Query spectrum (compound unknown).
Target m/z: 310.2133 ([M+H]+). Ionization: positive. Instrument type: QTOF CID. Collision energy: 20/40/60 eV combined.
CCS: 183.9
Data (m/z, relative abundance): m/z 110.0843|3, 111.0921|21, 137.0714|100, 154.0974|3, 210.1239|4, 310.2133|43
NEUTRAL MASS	309.2052
PRECURSOR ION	C16H28N3O3+
FRAGMENTS	210.1239 C10H16N3O2+, 137.0714 C7H9N2O+, 111.0921 C6H11N2+
FORMULA	C16H27N3O3
RDBE	5
GROUPS	amide; alcohol; pyrazole
SMILES	Cc1c(C(=O)NCC2(O)CC(OCC)C2(C)C)c(C)nn1C
